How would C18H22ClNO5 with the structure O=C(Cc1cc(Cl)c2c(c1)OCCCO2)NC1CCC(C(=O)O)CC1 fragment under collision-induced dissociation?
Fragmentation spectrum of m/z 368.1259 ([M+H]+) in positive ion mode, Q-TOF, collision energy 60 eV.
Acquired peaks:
77.039 9 C6H5+
79.055 18 C6H7+
81.071 42 C6H9+
83.086 7 C6H11+
126.092 73 C7H12NO+
157.006 24 C7H6ClO2+
169.006 100 C8H6ClO2+
197.037 39 C10H10ClO2+
CCS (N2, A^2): 191.4
